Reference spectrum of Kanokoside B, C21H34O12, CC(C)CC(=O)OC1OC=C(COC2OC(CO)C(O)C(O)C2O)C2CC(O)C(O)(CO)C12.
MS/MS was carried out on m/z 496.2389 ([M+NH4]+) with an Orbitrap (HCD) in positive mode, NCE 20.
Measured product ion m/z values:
151.0757 <0.023> 161.0600 <0.050> 179.0708 <0.113>
197.0813 <1.000> 214.1081 <0.033>
